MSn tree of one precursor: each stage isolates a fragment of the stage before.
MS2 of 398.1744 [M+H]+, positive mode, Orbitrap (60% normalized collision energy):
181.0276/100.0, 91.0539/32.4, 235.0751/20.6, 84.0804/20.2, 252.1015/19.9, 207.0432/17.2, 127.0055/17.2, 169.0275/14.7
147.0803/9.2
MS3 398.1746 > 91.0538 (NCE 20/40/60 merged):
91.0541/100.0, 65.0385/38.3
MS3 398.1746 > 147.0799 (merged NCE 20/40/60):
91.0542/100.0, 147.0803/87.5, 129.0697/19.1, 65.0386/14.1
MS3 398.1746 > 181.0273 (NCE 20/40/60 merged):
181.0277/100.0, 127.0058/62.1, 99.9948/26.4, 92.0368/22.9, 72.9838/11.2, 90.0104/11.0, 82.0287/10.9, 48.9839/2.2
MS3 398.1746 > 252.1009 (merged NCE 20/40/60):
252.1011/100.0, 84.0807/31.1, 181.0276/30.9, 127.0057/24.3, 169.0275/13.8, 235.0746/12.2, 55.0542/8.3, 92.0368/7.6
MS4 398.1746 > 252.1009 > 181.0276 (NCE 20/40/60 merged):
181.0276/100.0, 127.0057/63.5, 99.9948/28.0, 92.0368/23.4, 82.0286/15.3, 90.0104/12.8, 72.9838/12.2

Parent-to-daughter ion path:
C21H25ClN5O+ -(C14H18ClN5O)-> C7H7+
C21H25ClN5O+ -(C11H14ClN5)-> C10H11O+
C21H25ClN5O+ -(C14H19NO)-> C7H6ClN4+
C21H25ClN5O+ -(C10H10O)-> C11H15ClN5+ -(C4H9N)-> C7H6ClN4+
FORMULA	C21H24ClN5O
NAME	N-(1-{6-CHLORO-[1,2,4]TRIAZOLO[4,3-A]PYRIDIN-3-YL}PIPERIDIN-4-YL)-4-PHENYLBUTANAMIDE
SMILES	O=C(CCCc1ccccc1)NC1CCN(c2nnc3ccc(Cl)cn23)CC1
